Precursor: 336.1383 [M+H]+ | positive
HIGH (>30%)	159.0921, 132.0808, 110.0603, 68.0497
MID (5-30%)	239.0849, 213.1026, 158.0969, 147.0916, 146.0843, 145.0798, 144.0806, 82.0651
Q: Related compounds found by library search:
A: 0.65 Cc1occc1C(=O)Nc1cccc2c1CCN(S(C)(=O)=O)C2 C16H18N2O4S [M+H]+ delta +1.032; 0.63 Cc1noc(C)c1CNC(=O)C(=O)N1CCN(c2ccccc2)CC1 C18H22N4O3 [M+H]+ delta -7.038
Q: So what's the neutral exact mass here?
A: 335.1304
Q: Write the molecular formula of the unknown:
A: C16H21N3O3S
Q: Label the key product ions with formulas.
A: 239.0849 C11H15N2O2S+; 213.1026 C13H13N2O+; 159.0921 C10H11N2+; 147.0916 C9H11N2+; 144.0806 C10H10N+; 132.0808 C9H10N+; 110.0603 C6H8NO+; 68.0497 C4H6N+
Q: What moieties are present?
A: aniline nitrogen; sulfonamide; benzene ring
Q: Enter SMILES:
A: Cc1noc(C)c1CNc1cccc2c1CCN(S(C)(=O)=O)C2
Q: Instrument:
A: Bruker timsTOF Pro 2
Q: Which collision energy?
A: 40 eV
Q: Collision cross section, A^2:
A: 164.3
